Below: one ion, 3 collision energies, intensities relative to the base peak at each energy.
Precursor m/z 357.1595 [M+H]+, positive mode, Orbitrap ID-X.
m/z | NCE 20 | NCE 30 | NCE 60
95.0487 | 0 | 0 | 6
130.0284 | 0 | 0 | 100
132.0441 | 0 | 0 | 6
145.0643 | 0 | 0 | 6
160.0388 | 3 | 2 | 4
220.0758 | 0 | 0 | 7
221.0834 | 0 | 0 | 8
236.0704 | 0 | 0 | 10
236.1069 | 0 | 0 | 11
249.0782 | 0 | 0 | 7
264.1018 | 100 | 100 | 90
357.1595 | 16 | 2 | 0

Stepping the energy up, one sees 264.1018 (C17H14NO2+) lose its lead to 130.0284 (C8H4NO+).
fragments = 264.1018 C17H14NO2+; 236.1069 C16H14NO+; 236.0704 C15H10NO2+; 130.0284 C8H4NO+
formula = C23H20N2O2
smiles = CC1Cc2cc(C3Nc4ccccc4C(=O)N3c3ccccc3)ccc2O1
